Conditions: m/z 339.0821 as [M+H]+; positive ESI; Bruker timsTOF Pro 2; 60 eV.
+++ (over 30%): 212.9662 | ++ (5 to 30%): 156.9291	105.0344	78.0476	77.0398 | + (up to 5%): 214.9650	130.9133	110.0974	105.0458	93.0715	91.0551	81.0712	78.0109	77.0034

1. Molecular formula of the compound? C14H19BrN4O
2. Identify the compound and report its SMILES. C12(CCC1)CN(C(=O)c1nn3c(c1Br)CCC3)CC2N
3. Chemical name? 6-{3-bromo-4H,5H,6H-pyrrolo[1,2-b]pyrazole-2-carbonyl}-6-azaspiro[3.4]octan-8-amine
